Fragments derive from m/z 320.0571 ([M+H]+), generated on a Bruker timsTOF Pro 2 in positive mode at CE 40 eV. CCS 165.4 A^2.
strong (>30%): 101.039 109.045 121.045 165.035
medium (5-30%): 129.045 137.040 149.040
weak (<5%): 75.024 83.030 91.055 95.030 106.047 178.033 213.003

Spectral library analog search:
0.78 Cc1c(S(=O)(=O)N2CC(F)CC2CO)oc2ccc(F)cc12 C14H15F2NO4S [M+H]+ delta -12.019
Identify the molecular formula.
C13H12F3NO3S
Name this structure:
(3R,4S)-3,4-difluoro-1-[(5-fluoro-3-methyl-1-benzofuran-2-yl)sulfonyl]pyrrolidine
Which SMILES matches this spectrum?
Cc1c(S(=O)(=O)N2CC(F)C(F)C2)oc2ccc(F)cc12
